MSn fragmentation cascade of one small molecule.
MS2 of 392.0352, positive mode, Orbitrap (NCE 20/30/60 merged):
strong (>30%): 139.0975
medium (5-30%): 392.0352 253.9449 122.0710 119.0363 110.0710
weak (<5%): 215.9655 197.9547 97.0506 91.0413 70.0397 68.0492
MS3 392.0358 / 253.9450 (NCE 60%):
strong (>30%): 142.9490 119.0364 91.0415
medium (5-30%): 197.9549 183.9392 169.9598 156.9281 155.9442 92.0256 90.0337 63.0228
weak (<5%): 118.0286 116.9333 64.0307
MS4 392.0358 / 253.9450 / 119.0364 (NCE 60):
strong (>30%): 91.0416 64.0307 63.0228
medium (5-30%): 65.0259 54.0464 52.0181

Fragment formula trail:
C15H15BrN5O3+, minus C6H10N4 gives C9H5BrNO3+, minus C2BrO2 gives C7H5NO+
ADDUCT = [M+H]+
FORMULA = C15H14BrN5O3
SMILES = n1(C2CC2)cnnc1CNC(=O)c1cc(Br)cc2c1NC(=O)CO2
